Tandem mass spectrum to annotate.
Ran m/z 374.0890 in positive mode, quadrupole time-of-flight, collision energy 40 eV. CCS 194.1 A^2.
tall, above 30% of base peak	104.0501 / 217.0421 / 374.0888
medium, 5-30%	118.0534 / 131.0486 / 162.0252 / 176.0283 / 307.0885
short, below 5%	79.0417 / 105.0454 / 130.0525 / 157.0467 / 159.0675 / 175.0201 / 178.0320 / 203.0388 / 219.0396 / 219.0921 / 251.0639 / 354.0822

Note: [M+H]+ assumed; M = 374.0890 - 1.0073 = 373.0817 Da.
Accurate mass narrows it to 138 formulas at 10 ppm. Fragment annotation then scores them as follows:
C19H17ClFN3S +0.4 ppm, 100%
C12H16F4N3O4P +0.7 ppm, 100%
C16H12FN5O5 -1.4 ppm, 100%
C17H13F2N5OS +2.2 ppm, 100%
The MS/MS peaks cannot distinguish C17H13F2N5OS from C16H12FN5O5. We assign C17H13F2N5OS (+2.2 ppm error, RDBE 13).
How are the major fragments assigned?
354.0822 C17H13FN5OS+, loss of hydrogen fluoride (FH)
307.0885 C16H13N5S+, loss of CHF2O
Fragment-to-structure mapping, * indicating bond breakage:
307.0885 *c1cccc(CNc2nn3cc(-c4cccnc4)nc3s2)c1
So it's FC(F)Oc1cccc(CNc2nn3cc(-c4cccnc4)nc3s2)c1, which fits C17H13F2N5OS.
